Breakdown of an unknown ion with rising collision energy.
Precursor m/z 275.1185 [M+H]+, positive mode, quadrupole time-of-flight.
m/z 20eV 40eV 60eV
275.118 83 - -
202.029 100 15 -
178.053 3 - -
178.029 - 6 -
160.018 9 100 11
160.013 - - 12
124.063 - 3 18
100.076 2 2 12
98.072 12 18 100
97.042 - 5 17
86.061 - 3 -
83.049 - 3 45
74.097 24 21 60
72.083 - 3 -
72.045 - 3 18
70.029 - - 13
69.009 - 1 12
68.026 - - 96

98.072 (C4H8N3+) becomes the base peak at high energy, while 202.029 (C6H8N3O3S+) holds that role at low energy.
Fragments	202.029 C6H8N3O3S+, 160.018 C4H6N3O2S+, 100.076 C5H10NO+, 98.072 C4H8N3+, 83.049 C5H7O+, 74.097 C4H12N+, 72.045 C3H6NO+, 70.029 C3H4NO+
Formula	C10H18N4O3S
Smiles	CCc1nnc(S(=O)(=O)CC(=O)N(CC)CC)[nH]1
